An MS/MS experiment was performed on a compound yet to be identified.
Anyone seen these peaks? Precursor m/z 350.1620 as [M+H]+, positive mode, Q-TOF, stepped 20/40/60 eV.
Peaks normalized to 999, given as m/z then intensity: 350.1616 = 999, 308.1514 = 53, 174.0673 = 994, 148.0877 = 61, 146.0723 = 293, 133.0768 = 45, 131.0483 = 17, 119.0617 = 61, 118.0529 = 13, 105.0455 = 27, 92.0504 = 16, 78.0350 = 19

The [M+H]+ assignment implies a neutral mass of 350.1620 - 1.0073 = 349.1547 Da.
Of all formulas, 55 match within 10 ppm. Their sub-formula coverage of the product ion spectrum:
C16H20FN5O3 -0.8 ppm, 100%
C17H24N3O3P -2.3 ppm, 100%
C19H19N5O2 +2.4 ppm, 100%
C14H20ClN9 +4.9 ppm, 100%
Tie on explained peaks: C19H19N5O2 vs C14H20ClN9. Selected C19H19N5O2 at +2.4 ppm, RDBE 13.
MS2 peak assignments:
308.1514 C17H18N5O+, loss of ketene (C2H2O)
174.0673 C9H8N3O+, loss of C10H12N2O
148.0877 C8H10N3+, loss of C11H10N2O2
146.0723 C8H8N3+, loss of C11H12N2O2
133.0768 C8H9N2+, loss of C11H11N3O2
119.0617 C7H7N2+, loss of C12H13N3O2
Correct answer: C1CN(C(C)=O)c2ccc(NC(=O)c3cnc4c(c3)c(C)nn4C)cc21 with formula C19H19N5O2
